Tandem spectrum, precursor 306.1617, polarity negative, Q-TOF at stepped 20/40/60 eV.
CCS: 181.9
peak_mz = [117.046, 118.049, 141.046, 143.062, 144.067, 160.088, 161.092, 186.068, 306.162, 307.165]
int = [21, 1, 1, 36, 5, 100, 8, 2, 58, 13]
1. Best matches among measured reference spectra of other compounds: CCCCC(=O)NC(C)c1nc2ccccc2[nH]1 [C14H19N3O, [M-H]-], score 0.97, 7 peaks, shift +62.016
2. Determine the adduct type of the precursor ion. [M-H]-
3. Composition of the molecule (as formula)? C19H21N3O
4. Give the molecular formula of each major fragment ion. 160.088 C9H10N3-, 143.062 C9H7N2-, 117.046 C7H5N2-
5. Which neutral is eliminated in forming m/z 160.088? C10H10O
6. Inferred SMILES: CCC(C(=O)NC(C)c1nc2ccccc2[nH]1)c1ccccc1
